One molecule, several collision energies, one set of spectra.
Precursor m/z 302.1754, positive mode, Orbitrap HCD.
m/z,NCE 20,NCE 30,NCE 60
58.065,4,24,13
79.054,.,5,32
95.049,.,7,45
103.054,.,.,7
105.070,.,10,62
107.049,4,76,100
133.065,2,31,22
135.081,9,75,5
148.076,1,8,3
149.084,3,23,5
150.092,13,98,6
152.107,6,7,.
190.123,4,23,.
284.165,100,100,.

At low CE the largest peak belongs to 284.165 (C18H22NO2+); by high CE, 107.049 (C7H7O+) is largest.
How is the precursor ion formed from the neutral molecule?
[M+H]+
Annotated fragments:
284.165 C18H22NO2+, 190.123 C12H16NO+, 150.092 C9H12NO+, 149.084 C9H11NO+, 135.081 C9H11O+, 133.065 C9H9O+, 107.049 C7H7O+, 105.070 C8H9+
Provide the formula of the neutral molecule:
C18H23NO3
Proper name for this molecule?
isoxsuprine
Translate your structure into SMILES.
CC(COc1ccccc1)NC(C)C(O)c1ccc(O)cc1
